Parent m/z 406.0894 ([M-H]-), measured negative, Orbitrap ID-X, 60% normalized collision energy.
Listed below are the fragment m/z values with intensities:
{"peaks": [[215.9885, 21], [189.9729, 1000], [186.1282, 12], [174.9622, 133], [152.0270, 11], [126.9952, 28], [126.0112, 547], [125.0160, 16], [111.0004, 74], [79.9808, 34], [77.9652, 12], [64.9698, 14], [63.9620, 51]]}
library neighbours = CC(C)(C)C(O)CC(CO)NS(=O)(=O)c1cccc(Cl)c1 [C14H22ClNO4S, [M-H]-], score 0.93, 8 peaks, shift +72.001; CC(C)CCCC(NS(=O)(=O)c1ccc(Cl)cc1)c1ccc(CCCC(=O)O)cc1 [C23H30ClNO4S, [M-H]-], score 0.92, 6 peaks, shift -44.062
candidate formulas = C14H25F3NO3PS2 (+0.3 ppm), C20H22ClNO4S (+2.1 ppm), C13H17Cl2F2N9 (+3.6 ppm), C12H26ClN3O6S2 (+3.7 ppm); 94 CHNOPSFCl formulas within 5 ppm
formula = C20H22ClNO4S
rdbe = 10
smiles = Cc1ccc2c(c1CCC(=O)O)CCC(NS(=O)(=O)c1ccc(Cl)cc1)C2
name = terutroban
